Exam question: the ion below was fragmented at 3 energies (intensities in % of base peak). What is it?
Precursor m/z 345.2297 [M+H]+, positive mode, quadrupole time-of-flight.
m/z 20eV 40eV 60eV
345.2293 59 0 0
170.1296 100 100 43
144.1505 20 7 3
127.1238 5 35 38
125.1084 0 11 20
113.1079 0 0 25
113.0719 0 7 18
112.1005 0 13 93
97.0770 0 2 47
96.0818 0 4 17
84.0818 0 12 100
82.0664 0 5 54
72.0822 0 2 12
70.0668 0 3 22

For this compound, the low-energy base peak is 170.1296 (C8H16N3O+) and the high-energy base peak is 84.0818 (C5H10N+).
Question: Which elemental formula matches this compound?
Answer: C19H28N4O2
Question: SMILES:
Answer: C#CCOc1ccc(CCNC(=O)NCC2CN(C)CCN2C)cc1
